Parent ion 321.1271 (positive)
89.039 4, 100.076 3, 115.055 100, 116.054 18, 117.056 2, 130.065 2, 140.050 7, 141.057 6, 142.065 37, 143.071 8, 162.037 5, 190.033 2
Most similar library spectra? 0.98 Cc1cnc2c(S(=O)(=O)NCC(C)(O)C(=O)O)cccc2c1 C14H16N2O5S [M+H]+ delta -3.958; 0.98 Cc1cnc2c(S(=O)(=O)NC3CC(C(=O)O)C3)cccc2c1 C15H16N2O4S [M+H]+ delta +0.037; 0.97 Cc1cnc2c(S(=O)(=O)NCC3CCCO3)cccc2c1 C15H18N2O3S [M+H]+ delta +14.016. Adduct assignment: [M+H]+. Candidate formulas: C16H20N2O3S (+1.1 ppm), C10H23Cl2FN4O2 (+5.0 ppm), C15H23Cl2FN2 (-7.5 ppm), C18H18F2O3 (-8.1 ppm); 53 CHNOPSFCl formulas within 10 ppm. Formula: C16H20N2O3S. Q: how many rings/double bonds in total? 8. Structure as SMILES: Cc1cnc2c(S(=O)(=O)NC3CCOC3(C)C)cccc2c1. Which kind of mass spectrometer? Bruker timsTOF Pro 2. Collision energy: 60 eV. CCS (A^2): 173.8.
